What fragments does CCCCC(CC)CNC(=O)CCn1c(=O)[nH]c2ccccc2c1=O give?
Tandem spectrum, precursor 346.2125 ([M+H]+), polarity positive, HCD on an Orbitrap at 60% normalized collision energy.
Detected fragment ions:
55.0176 <125> C3H3O+ | 57.0696 <30> C4H9+ | 71.0852 <21> C5H11+ | 146.0235 <90> C8H4NO2+ | 163.0502 <999> C8H7N2O2+
